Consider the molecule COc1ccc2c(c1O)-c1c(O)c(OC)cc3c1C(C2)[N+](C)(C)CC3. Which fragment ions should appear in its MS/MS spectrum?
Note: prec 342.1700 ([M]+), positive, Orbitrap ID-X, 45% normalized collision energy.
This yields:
DOMINANT [30-100%] at m/z 58.0650 [C3H8N+] / 265.0856 [C17H13O3+].
INTERMEDIATE [5-30%] at m/z 219.0804 [C16H11O+] / 222.0674 [C15H10O2+] / 237.0908 [C16H13O2+] / 282.0886 [C17H14O4+] / 297.1120 [C18H17O4+].
MINOR [0-5%] at m/z 191.0852 / 207.0803 [C15H11O+] / 209.0960 [C15H13O+] / 233.0595 [C16H9O2+] / 235.0752 [C16H11O2+] / 247.0752 [C17H11O2+] / 279.1014 [C18H15O3+] / 284.1042 [C17H16O4+] / 299.1275 [C18H19O4+] / 342.1696 [C20H24NO4+].
